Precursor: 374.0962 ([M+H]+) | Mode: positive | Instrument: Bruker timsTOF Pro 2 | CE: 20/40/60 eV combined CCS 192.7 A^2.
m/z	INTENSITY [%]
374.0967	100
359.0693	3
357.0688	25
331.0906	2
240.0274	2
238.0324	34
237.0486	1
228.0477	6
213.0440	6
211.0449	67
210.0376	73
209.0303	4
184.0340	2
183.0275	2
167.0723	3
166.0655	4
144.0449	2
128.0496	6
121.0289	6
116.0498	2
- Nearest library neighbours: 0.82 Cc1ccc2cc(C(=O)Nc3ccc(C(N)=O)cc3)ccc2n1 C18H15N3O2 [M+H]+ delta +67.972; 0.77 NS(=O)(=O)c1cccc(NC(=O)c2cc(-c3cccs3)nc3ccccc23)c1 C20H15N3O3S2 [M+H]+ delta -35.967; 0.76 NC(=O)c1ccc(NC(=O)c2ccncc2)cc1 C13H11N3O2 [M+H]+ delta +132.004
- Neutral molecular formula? C21H15N3O2S
- Molecular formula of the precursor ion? C21H16N3O2S+
- Tentative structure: NC(=O)c1ccc(NC(=O)c2cc(-c3cccs3)nc3ccccc23)cc1
